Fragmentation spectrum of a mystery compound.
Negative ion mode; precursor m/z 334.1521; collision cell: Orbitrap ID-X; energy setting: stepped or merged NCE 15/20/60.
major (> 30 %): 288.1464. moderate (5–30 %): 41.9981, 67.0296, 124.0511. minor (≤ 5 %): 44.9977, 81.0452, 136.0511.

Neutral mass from [M+HCOO]-: 334.1521 - 44.9982 = 289.1539 Da.
Formula: C14H19N5O2, +0.1 ppm, RDBE 8 (one of 8 candidates at 5 ppm).
Candidate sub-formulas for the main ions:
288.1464 C14H18N5O2-, loss of formic acid from the adduct (CH2O2)
124.0511 C5H6N3O-, loss of C10H14N2O3
81.0452 C4H5N2-, loss of C11H15N3O4
67.0296 C3H3N2-, loss of C12H17N3O4
41.9981 CNO-, loss of C14H20N4O3; cyanate
Cleaved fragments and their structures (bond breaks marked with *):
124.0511 *Nc1nc(C)cc(=O)[nH]1
81.0452 *Cn1cccn1
67.0296 *n1cccn1
All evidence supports C14H19N5O2 with the connectivity Cc1cc(=O)[nH]c(NC2CC(Cn3cccn3)CC2O)n1.
